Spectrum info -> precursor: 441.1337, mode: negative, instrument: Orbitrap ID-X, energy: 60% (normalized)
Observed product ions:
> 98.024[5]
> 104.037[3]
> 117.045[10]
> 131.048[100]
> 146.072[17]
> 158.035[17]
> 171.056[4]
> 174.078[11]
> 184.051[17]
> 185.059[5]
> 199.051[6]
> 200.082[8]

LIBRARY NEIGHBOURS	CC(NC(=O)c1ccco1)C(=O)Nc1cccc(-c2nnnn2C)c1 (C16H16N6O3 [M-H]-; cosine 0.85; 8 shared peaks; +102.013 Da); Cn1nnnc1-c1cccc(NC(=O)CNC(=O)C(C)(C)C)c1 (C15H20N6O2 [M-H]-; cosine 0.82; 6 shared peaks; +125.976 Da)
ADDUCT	[M+HCOO]-
CANDIDATE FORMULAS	C14H21ClN10S (-1.2 ppm), C11H19ClF2N10O2 (+1.5 ppm), C11H27ClF2N6OS2 (+2.7 ppm), C19H20N6O2S (-3.4 ppm); 86 CHNOPSFCl formulas within 5 ppm
FORMULA	C19H20N6O2S
FRAGMENTS	98.024 C4H4NO2-
RDBE	13
SMILES	C(CC(=O)N1CCc2sccc2C1)C(=O)Nc1cccc(-c2nnnn2C)c1
